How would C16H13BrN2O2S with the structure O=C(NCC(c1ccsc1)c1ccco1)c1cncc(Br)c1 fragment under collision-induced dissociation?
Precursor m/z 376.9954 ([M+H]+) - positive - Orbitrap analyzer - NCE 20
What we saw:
# m/z, norm. int., ion
93.0333, 0.03, C6H5O+
109.0105, 0.08, C6H5S+
149.0418, 0.02, C9H9S+
177.0366, 1.00, C10H9OS+
183.9391, 0.05, C6H3BrNO+
200.9656, 0.05, C6H6BrN2O+
308.9690, 0.05, C12H10BrN2OS+
376.9947, 0.33, C16H14BrN2O2S+
